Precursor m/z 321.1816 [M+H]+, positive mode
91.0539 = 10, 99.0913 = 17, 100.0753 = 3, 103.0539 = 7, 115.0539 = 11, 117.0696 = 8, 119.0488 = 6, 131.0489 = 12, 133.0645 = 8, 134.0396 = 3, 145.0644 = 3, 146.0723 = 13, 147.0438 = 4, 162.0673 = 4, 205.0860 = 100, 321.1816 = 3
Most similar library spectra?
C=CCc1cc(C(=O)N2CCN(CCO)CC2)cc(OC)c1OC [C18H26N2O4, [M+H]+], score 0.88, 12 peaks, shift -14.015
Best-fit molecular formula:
C17H24N2O4
Parent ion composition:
C17H25N2O4+
What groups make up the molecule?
amide, methoxy, benzene ring
Give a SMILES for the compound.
C=CCc1cc(C(=O)NCCCC(=O)NC)cc(OC)c1OC
Instrument:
Orbitrap ID-X
Collision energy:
merged NCE 15/20/30/60
